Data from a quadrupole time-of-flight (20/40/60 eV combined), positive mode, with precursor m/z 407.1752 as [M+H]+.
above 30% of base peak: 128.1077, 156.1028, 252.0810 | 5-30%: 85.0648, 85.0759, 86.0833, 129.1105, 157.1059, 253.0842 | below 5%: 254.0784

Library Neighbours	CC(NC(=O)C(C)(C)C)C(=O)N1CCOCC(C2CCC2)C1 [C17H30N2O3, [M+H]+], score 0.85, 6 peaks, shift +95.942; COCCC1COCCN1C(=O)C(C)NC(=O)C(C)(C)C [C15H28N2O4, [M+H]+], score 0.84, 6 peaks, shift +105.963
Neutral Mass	406.1675
Candidate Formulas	C19H26N4O4S (+1.1 ppm), C13H27N8O3PS (+3.6 ppm), C24H26N2O2S (-8.8 ppm); 138 CHNOPSFCl formulas within 10 ppm
Formula	C19H26N4O4S
Fragments	156.1028 C8H14NO2+; 128.1077 C7H14NO+; 86.0833 C4H10N2+; 85.0759 C4H9N2+; 85.0648 C5H9O+
Smiles	CC(NC(=O)C(C)(C)C)C(=O)N1CCN(S(=O)(=O)c2ccc(C#N)cc2)CC1
